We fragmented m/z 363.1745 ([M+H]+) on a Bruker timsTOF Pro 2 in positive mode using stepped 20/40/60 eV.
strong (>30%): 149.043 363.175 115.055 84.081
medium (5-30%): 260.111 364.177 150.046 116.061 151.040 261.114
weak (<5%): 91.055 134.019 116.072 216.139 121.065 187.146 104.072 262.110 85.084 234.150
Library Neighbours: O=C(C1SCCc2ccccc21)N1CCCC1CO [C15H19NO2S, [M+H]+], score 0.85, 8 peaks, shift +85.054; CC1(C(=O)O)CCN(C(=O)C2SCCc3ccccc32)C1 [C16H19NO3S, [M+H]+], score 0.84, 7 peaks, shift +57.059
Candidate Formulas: C19H26N2O3S (+2.2 ppm), C16H24F6O2 (-2.3 ppm), C9H24F2N8O3S (+3.3 ppm), C19H29ClF2S (+7.1 ppm); 73 CHNOPSFCl formulas within 10 ppm
Formula: C19H26N2O3S
Diagnostic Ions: 91.055 = benzyl/tropylium; 84.081 = tetrahydropyridinium (piperidine type)
Smiles: CCN(CC(=O)O)C1CCN(C(=O)C2SCCc3ccccc32)CC1
